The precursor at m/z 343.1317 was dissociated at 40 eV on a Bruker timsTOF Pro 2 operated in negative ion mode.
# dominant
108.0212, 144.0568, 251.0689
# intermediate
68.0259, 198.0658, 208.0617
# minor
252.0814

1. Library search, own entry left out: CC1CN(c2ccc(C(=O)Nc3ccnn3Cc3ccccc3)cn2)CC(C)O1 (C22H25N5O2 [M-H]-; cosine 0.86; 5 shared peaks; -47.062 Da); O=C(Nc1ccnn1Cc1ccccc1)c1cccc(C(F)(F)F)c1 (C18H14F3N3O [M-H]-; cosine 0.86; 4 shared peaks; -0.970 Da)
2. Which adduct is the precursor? [M-H]-
3. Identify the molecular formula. C19H16N6O
4. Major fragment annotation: 251.0689 C12H7N6O-; 198.0658 C11H8N3O-; 144.0568 C8H6N3-; 108.0212 C4H2N3O-; 68.0259 C2H2N3-
5. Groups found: amide; benzene ring; pyrazole
6. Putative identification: N-(1-benzyl-1H-pyrazol-3-yl)-4-(4H-1,2,4-triazol-4-yl)benzamide
7. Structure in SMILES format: c1ccccc1Cn1ccc(NC(=O)c2ccc(-n3cnnc3)cc2)n1
